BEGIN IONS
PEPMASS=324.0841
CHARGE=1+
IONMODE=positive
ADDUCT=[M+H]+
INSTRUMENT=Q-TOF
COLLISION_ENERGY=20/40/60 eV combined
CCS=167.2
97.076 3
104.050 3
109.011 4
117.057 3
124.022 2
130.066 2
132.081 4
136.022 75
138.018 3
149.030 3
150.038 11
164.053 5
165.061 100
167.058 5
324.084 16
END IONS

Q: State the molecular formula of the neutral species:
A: C14H17N3O2S2
Q: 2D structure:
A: Cc1nc(S(=O)(=O)N2CC(C)Sc3ccccc32)cn1C
Q: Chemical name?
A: 4-[(1,2-dimethyl-1H-imidazol-4-yl)sulfonyl]-2-methyl-3,4-dihydro-2H-1,4-benzothiazine
